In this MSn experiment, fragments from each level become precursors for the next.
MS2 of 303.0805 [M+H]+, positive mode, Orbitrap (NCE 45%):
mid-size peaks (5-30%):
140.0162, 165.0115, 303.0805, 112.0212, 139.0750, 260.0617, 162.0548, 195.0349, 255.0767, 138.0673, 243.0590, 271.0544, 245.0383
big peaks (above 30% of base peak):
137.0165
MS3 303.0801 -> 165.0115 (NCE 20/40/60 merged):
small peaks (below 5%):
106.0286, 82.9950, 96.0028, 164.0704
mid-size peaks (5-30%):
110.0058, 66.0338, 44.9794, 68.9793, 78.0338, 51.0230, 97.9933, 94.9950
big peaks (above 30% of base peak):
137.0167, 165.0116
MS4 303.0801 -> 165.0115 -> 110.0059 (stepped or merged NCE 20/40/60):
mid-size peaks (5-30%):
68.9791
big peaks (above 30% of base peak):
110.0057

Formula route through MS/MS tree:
C15H15N2O3S+ -(C8H10O2)-> C7H5N2OS+ -(C2HNO)-> C5H4NS+
{"formula": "C15H14N2O3S", "smiles": "COc1ccc(Nc2nc(-c3ccoc3)cs2)c(OC)c1"}
